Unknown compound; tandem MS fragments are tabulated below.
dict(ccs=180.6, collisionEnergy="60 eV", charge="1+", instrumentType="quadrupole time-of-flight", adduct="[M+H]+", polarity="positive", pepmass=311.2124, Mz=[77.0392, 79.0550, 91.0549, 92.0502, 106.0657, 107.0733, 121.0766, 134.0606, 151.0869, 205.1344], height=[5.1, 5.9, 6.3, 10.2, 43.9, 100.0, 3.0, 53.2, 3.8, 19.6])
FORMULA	C20H26N2O
NAME	N-(2-benzyl-3-methylbutyl)-2-(6-methylpyridin-3-yl)acetamide
SMILES	C(C)(C)C(CNC(=O)Cc1ccc(C)nc1)Cc1ccccc1
